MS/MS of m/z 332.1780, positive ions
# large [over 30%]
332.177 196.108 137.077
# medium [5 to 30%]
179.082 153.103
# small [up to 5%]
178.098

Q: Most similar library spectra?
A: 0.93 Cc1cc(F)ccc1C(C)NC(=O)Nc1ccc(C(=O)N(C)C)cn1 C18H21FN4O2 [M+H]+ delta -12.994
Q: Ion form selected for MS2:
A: [M+H]+
Q: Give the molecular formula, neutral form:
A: C18H22FN3O2
Q: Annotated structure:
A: Cc1cc(F)ccc1C(C)NC(=O)C1CCOC1c1nccn1C
Q: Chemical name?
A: (2R,3R)-N-[(1S)-1-(4-fluoro-2-methylphenyl)ethyl]-2-(1-methyl-1H-imidazol-2-yl)oxolane-3-carboxamide
Q: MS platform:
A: Bruker timsTOF Pro 2
Q: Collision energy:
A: 20 eV
Q: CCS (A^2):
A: 180.3
